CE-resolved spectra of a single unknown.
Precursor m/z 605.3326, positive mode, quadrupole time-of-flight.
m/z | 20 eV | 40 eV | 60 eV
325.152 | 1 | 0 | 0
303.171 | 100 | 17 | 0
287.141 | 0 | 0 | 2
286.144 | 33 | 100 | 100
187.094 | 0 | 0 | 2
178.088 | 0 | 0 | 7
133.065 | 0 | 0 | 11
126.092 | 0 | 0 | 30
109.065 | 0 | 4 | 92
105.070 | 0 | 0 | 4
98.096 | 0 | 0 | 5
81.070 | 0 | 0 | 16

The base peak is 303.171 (C17H23N2O3+) when the collision energy is low and 286.144 (C17H20NO3+) when it is high.
{"adduct": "[2M+H]+", "fragments": "303.171 C17H23N2O3+; 286.144 C17H20NO3+; 133.065 C9H9O+; 126.092 C7H12NO+; 109.065 C7H9O+; 81.070 C6H9+", "formula": "C17H22N2O3", "name": "N-(2-carbamoylcyclohexyl)-3,4-dihydro-2H-1-benzopyran-4-carboxamide", "smiles": "NC(=O)C1CCCCC1NC(=O)C1CCOc2ccccc21"}
